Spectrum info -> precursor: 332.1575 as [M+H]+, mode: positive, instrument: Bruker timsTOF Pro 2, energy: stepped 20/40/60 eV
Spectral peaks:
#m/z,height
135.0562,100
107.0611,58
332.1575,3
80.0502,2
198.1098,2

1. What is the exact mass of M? 331.1496
2. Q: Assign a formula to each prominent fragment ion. 135.0562 C7H7N2O+
3. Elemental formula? C18H19F2N3O
4. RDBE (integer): 10
5. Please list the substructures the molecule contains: amide; benzene ring; piperidine; pyrimidine; aryl fluoride
6. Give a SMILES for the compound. O=C(CCc1ncccn1)N1CCCCC1c1ccc(F)cc1F
